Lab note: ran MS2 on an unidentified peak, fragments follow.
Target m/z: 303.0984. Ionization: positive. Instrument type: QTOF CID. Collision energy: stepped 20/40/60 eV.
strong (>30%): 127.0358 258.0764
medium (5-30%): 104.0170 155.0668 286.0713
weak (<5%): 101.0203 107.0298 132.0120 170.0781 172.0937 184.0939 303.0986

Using [M+H]+, the arithmetic 303.0984 - 1.0073 gives 302.0911 Da for M.
The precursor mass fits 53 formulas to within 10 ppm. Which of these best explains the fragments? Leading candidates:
C8H11F5N6O -1.1 ppm, 99%
C13H16F2N2O2S +3.5 ppm, 100%
C16H15FN2OS +7.3 ppm, 99%
C13H16F2N2O2S explains the most fragment signal, so it is taken as the formula (+3.5 ppm, 6 rings plus double bonds).
Product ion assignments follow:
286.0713 C13H14F2NO2S+, loss of ammonia (H3N)
258.0764 C12H14F2NOS+, loss of formamide (or NH3 + CO) (CH3NO)
155.0668 C9H9F2+, loss of C4H8N2O2S
127.0358 C7H5F2+, loss of C6H12N2O2S
104.0170 C3H6NOS+, loss of C10H11F2NO
Hit: 2-[(carbamoylmethyl)sulfanyl]-N-[1-(2,6-difluorophenyl)propan-2-yl]acetamide, C13H16F2N2O2S, CC(Cc1c(F)cccc1F)NC(=O)CSCC(N)=O
